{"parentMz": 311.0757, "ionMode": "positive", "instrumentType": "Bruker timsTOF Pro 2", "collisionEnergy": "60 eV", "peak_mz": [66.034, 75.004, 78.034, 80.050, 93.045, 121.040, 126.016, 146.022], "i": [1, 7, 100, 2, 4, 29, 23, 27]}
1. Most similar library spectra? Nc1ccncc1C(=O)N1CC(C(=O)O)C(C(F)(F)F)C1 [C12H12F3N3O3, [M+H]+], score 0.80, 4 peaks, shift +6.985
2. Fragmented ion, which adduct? [M+H]+
3. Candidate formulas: C10H10F4N4O3 (-1.5 ppm), C13H9F3N4O2 (+2.1 ppm), C13H15ClN4OS (+9.4 ppm), C11H19Cl2F3O2 (-9.7 ppm); 67 CHNOPSFCl formulas within 10 ppm
4. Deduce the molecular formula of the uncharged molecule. C13H9F3N4O2
5. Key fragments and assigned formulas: 146.022 C6H3F3N+; 93.045 C5H5N2+; 78.034 C5H4N+
6. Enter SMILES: c1cc(C(N)=O)cnc1C(=O)Nc1cc(C(F)(F)F)ccn1
